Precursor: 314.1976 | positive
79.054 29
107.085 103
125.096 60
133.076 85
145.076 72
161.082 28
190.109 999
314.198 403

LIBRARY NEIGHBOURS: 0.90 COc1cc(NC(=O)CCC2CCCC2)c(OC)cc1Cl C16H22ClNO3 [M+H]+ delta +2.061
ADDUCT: [M+H]+
NEUTRAL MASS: 313.1903
FORMULA: C17H23N5O
SMILES: Cc1ccc(-n2nnnc2CNC(=O)CCC2CCCC2)cc1
INSTRUMENT: Orbitrap ID-X
COLLISION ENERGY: NCE 20%
